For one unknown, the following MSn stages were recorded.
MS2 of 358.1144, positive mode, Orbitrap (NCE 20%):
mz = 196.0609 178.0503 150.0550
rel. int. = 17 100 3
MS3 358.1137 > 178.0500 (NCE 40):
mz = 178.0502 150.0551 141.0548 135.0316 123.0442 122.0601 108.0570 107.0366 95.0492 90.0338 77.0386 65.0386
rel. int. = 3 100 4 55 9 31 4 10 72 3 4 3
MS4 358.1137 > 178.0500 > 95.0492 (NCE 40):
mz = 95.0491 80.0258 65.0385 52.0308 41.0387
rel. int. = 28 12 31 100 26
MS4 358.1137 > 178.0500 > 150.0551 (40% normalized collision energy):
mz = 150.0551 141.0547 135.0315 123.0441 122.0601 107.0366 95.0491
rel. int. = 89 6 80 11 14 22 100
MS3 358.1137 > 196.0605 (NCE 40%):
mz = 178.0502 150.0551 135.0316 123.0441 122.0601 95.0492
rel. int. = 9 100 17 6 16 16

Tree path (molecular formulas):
C15H20NO9+ -(C6H12O6)-> C9H8NO3+ -(C3HNO2)-> C6H7O+
C15H20NO9+ -(C6H12O6)-> C9H8NO3+ -(CO)-> C8H8NO2+
C15H20NO9+ -(C6H10O5)-> C9H10NO4+
State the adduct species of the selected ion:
[M+H]+
Assigned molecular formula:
C15H19NO9
Chemotaxonomic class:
Organooxygen compounds / Carbohydrates and carbohydrate conjugates
Deduced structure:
COc1ccc2c(c1)OC(OC1OC(CO)C(O)C(O)C1O)C(=O)N2
Molecule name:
(2S,3R,4S,5S,6R)-2-[[(2R)-3-hydroxy-7-methoxy-2H-1,4-benzoxazin-2-yl]oxy]-6-(hydroxymethyl)oxane-3,4,5-triol
Usual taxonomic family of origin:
Poaceae
